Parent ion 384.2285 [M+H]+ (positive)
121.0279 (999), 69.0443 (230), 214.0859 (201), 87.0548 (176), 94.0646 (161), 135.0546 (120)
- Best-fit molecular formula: C22H29N3O3
- Annotate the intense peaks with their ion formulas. 121.0279 C7H5O2+; 94.0646 C6H8N+; 87.0548 C3H7N2O+; 69.0443 C3H5N2+
- How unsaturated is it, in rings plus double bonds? 10
- Structure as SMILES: CC(Oc1ccc(C(=O)Nc2c(C(C)C)cccc2C(C)C)cc1)C(=O)NN
- MS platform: Orbitrap ID-X
- Energy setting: 60% (normalized)
